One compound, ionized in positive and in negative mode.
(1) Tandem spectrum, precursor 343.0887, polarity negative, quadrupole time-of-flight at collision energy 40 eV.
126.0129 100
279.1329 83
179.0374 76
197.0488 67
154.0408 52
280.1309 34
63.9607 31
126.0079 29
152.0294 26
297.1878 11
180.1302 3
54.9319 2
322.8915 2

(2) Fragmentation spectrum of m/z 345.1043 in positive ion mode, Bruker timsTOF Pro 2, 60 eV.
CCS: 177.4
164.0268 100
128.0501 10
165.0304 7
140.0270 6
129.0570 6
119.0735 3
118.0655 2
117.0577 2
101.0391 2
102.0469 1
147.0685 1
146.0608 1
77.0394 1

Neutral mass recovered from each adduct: 344.0960 from 343.0887 as [M-H]-, 344.0970 from 345.1043 as [M+H]+.
1. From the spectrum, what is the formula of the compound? C15H21ClN2O3S
2. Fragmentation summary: from the [M-H]- precursor, 197.0488 C9H10ClN2O-, 179.0374 C9H8ClN2-, 126.0129 C6H5ClN-, 63.9607 O2S-
3. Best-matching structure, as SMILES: CCNc1ccc(Cl)cc1C(=O)NCC1CCS(=O)(=O)CC1
